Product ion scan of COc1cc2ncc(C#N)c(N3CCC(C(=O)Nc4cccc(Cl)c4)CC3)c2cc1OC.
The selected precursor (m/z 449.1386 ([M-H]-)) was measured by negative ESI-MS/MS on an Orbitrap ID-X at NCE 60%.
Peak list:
126.011:14[C6H5ClN-] 184.052:4[C10H6N3O-] 198.031:45 212.047:10[C11H6N3O2-] 213.054:100 226.063:4[C12H8N3O2-] 228.078:14[C12H10N3O2-] 266.094:2[C15H12N3O2-]
